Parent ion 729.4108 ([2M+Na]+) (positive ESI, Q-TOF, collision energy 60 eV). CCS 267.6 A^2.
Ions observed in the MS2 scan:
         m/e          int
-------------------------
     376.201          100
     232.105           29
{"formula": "C21H27N3O2", "fragments": "376.201 C21H27N3NaO2+; 232.105 C10H15N3NaO2+", "smiles": "CC1(NC(=O)CCc2nnc(C3CCCC3)o2)CCCc2ccccc21"}
